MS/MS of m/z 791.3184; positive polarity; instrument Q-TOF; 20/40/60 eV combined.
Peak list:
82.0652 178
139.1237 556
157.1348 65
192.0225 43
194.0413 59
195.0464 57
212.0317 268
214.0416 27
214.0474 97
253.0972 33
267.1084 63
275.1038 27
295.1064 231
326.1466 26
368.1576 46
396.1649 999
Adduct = [2M+H]+
Neutral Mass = 395.1569
Formula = C18H20F3N5O2
Fragments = 157.1348 C8H17N2O+, 139.1237 C8H15N2+, 82.0652 C5H8N+
Smiles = CC(=O)N(C)C1CCN(C(=O)c2cn(-c3ccccc3C(F)(F)F)nn2)CC1
Name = N-methyl-N-(1-{1-[2-(trifluoromethyl)phenyl]-1H-1,2,3-triazole-4-carbonyl}piperidin-4-yl)acetamide
